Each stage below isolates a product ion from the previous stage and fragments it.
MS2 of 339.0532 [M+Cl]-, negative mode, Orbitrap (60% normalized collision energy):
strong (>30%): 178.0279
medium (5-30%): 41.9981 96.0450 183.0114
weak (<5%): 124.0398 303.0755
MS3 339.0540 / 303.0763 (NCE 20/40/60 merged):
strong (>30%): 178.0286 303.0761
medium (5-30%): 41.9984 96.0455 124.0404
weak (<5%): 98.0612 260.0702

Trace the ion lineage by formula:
C13H12ClF4N2O2-, minus ClH gives C13H11F4N2O2-
FORMULA: C13H12F4N2O2
SMILES: O=C1CCCC(C(=O)Nc2ccc(F)c(C(F)(F)F)c2)N1
